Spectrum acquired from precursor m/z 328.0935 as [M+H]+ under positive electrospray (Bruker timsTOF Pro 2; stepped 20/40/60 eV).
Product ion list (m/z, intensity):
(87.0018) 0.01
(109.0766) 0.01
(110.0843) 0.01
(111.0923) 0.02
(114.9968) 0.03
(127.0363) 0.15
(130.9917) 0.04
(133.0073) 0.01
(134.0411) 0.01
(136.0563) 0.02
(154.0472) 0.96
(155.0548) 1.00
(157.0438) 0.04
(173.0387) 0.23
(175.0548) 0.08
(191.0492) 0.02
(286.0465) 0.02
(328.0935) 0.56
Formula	C14H15F2N3O2S
Smiles	CC(C)n1cnc(S(=O)(=O)N2CCc3c(F)cc(F)cc32)c1
